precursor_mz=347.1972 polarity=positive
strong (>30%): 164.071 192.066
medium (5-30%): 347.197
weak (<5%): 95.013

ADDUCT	[M+H]+
CANDIDATE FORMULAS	C19H26N2O4 (+1.9 ppm), C15H30F3O3P (+4.2 ppm), C16H27F5O2 (-9.2 ppm); 38 CHNOPSFCl formulas within 10 ppm
FORMULA	C19H26N2O4
PRECURSOR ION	C19H27N2O4+
SMILES	CCOC1CC(NC(=O)C2CCCN2C(=O)c2ccco2)C12CCC2
INSTRUMENT	Bruker timsTOF Pro 2
COLLISION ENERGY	20 eV
CCS	184.0
